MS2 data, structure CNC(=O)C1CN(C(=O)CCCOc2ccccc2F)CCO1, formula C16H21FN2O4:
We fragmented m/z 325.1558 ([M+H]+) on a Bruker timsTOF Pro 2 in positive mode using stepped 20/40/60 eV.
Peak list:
High, 30-100%: 325.1565, 213.1240, 145.0977, 86.0598
Mid, 5-30%: 181.0664, 125.0403, 116.0710, 69.0332
Collision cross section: 173.2
